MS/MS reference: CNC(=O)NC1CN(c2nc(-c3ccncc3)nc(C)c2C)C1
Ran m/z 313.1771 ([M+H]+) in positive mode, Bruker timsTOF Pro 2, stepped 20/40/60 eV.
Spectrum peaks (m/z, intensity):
Small peaks: 80.0504, 109.0766, 186.1025, 211.0987, 223.0983, 227.1295, 256.1564
Mid-size peaks: 105.0453, 113.0714, 143.0608, 184.0874, 239.1294
Big peaks: 201.1139, 213.1139, 282.1353, 313.1778
CCS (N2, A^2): 179.0
